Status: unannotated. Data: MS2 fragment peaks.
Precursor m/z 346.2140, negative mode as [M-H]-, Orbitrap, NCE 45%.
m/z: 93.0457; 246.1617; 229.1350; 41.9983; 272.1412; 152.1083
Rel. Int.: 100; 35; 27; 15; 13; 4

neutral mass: 347.2209
diagnostic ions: 41.9983 = cyanate
formula: C19H29N3O3
smiles: CC(NC(=O)OC(C)(C)C)C1CCC(C(=O)Nc2ccncc2)CC1
